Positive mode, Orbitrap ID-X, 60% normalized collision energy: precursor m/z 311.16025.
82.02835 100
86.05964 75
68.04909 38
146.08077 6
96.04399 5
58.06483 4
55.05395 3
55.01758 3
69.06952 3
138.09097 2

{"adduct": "[M+H]+", "candidate_formulas": "C15H22N2O5 (+0.3 ppm), C16H26N2S2 (-2.5 ppm), C10H23ClN6O3 (+3.1 ppm), C12H23FN2O6 (-3.4 ppm); 16 CHNOPSFCl formulas within 5 ppm", "formula": "C15H22N2O5", "fragments": "86.05964 C4H8NO+, 82.02835 C4H4NO+, 68.04909 C4H6N+", "smiles": "COC(=O)C1CC(O)CN1C(=O)C(c1cc(C)no1)C(C)C"}
